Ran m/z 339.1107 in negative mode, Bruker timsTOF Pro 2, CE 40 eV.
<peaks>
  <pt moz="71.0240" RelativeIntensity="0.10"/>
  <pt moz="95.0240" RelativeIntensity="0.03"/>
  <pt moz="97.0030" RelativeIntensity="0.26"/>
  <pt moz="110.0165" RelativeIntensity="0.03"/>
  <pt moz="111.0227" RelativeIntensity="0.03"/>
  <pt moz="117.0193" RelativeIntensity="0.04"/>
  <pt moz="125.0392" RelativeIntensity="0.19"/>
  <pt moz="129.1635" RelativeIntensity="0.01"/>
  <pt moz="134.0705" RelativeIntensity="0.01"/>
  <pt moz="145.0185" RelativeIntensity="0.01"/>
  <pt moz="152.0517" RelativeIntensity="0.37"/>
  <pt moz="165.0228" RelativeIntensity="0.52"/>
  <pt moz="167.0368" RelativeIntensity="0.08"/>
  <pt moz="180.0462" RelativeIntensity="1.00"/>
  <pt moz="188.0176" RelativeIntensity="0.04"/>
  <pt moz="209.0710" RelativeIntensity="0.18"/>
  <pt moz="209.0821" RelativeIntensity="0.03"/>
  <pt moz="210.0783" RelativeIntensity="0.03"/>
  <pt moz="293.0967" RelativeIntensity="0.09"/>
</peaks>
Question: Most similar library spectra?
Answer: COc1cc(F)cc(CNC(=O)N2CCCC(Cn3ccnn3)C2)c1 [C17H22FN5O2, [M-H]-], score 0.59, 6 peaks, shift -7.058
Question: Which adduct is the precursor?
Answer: [M+HCOO]-
Question: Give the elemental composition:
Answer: C13H15FN4O3
Question: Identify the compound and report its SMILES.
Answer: o1nc(C)nc1CNC(=O)NCc1cc(F)cc(OC)c1
Question: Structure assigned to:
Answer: 1-[(3-fluoro-5-methoxyphenyl)methyl]-3-[(3-methyl-1,2,4-oxadiazol-5-yl)methyl]urea
